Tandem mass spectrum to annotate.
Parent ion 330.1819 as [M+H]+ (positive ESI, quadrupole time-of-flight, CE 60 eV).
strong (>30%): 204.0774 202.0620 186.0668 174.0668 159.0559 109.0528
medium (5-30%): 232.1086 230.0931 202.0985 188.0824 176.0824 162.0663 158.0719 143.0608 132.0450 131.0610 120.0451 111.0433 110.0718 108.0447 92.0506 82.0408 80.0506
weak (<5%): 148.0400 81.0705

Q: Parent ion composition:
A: C18H24N3O3+
Q: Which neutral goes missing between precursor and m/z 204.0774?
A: C8H14O
Q: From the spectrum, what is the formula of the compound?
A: C18H23N3O3
Q: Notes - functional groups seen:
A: aniline nitrogen; benzene ring
Q: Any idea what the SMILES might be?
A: CCn1ccnc(Nc2ccc(OCC3CCOCC3)cc2)c1=O
Q: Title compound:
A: 1-ethyl-3-({4-[(oxan-4-yl)methoxy]phenyl}amino)-1,2-dihydropyrazin-2-one
